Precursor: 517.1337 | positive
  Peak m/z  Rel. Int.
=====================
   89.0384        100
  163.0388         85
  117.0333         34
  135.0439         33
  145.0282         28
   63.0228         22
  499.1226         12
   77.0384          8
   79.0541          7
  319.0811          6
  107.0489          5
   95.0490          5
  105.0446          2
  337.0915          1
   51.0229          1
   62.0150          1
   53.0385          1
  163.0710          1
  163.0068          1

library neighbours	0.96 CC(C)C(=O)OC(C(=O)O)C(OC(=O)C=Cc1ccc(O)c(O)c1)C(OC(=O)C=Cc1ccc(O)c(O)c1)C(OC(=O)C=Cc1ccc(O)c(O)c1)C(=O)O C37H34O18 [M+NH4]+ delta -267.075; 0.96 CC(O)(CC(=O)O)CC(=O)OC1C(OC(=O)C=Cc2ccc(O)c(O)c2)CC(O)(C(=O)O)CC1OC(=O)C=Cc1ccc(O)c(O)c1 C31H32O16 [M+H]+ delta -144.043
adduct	[M+H]+
formula	C25H24O12
fragments	499.1226 C25H23O11+, 163.0388 C9H7O3+, 145.0282 C9H5O2+, 135.0439 C8H7O2+, 117.0333 C8H5O+, 89.0384 C7H5+, 77.0384 C6H5+, 63.0228 C5H3+
np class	Shikimates and Phenylpropanoids; Phenylpropanoids (C6-C3); Cinnamic acids and derivatives
groups	carboxylic acid; ester; phenol; alcohol; benzene ring
smiles	O=C(C=Cc1ccc(O)c(O)c1)OC1CC(O)(C(=O)O)CC(OC(=O)C=Cc2ccc(O)c(O)c2)C1O
name	Dicaffeoylquinic acid
reported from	Ipomoea batatas, Solidago canadensis, Pyrus communis and others
instrument	Orbitrap ID-X, MSn scans merged into one pseudo-MS2
collision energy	NCE 15/20/40/60 merged
